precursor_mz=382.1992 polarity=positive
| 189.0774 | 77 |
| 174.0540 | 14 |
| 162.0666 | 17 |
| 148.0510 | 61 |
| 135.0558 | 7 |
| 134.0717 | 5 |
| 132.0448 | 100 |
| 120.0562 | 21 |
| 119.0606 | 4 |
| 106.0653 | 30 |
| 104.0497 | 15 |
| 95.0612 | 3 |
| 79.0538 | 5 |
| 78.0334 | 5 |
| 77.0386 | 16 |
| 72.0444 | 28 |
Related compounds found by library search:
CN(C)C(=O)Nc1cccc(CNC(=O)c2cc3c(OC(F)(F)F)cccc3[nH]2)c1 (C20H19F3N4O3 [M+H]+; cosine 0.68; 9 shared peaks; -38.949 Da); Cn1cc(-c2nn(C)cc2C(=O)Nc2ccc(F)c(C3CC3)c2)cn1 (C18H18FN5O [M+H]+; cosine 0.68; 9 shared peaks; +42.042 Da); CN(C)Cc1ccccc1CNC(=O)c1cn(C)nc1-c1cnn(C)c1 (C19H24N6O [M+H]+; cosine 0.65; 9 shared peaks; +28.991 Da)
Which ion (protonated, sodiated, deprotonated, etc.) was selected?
[M+H]+
Formulas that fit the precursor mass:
C16H32NO7P (+0.7 ppm), C17H36NO2PS2 (-1.5 ppm), C19H23N7O2 (+1.6 ppm), C18H27N3O6 (+5.1 ppm), C19H25F6N (+7.4 ppm); 57 CHNOPSFCl formulas within 10 ppm
Molecular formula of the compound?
C19H23N7O2
Determine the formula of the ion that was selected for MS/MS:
C19H24N7O2+
Suggested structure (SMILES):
CN(C)C(=O)Nc1cccc(CNC(=O)c2cn(C)nc2-c2cnn(C)c2)c1
Instrument:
Bruker timsTOF Pro 2
Energy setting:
60 eV
CCS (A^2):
188.2
